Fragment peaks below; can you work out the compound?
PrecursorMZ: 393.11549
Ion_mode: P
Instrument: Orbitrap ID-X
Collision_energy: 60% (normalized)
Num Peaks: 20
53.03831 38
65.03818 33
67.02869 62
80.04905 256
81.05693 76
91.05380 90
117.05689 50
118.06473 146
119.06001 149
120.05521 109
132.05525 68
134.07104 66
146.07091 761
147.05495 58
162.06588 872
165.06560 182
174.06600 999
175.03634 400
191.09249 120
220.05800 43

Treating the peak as [M+H]+ leaves a neutral of 393.11549 - 1.0073 = 392.1082 Da.
Accurate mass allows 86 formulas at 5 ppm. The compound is C18H15F3N4O3 (-3.6 ppm, 12 rings plus double bonds).
Fragment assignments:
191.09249 C9H11N4O+, loss of C9H5F3O2
175.03634 C8H6F3O+, loss of C10H10N4O2
174.06600 C9H8N3O+, loss of C9H8F3NO2
162.06588 C8H8N3O+, loss of C10H8F3NO2
146.07091 C8H8N3+, loss of C10H8F3NO3
118.06473 C8H8N+, loss of C10H8F3N3O3
80.04905 C5H6N+, loss of C13H10F3N3O3
Product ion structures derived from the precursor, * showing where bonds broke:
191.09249 *N1CCc2nc3cc[nH]n3c(=O)c2C1
175.03634 *Cc1ccc(OC(F)(F)F)cc1
174.06600 *CCc1nc2cc[nH]n2c(=O)c1C*
With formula C18H15F3N4O3, the structure that explains the spectrum is O=C(Cc1ccc(OC(F)(F)F)cc1)N1CCc2nc3cc[nH]n3c(=O)c2C1.
